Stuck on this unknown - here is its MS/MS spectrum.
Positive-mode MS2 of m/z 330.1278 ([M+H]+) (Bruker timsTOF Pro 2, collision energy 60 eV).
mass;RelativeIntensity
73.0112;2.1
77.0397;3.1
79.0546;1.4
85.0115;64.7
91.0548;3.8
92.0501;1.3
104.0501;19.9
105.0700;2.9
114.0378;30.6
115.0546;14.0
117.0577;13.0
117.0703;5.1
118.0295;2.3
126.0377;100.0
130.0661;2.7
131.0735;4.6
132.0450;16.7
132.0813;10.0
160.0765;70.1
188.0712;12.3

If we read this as [M+H]+, the neutral should be 330.1278 - 1.0073 = 329.1205 Da.
54 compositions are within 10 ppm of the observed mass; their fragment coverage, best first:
C14H20FN3O3S -1.3 ppm, 100%
C17H19N3O2S +2.2 ppm, 100%
C15H24NO3PS -2.8 ppm, 100%
C12H20ClN7S +4.8 ppm, 100%
Product-ion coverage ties C17H19N3O2S with C12H20ClN7S; formula assigned as C17H19N3O2S (+2.2 ppm, RDBE 10).
Peak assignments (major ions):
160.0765 C10H10NO+, loss of C7H10N2OS
132.0450 C8H6NO+, loss of C9H14N2OS
126.0377 C6H8NS+, loss of C11H12N2O2
117.0577 C8H7N+, loss of C9H13N2O2S
115.0546 C9H7+, loss of C8H13N3O2S
114.0378 C5H8NS+, loss of C12H12N2O2
104.0501 C7H6N+, loss of C10H14N2O2S
Substructures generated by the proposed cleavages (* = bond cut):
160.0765 *c1cccc(N2CCCC2=O)c1
132.0450 *CNC(=O)c1cccc(*)c1
126.0377 *Cc1sc(C)nc1C
114.0378 *c1sc(C)nc1C
Compound: Cc1nc(C)c(CNC(=O)c2cccc(N3CCCC3=O)c2)s1; Formula: C17H19N3O2S
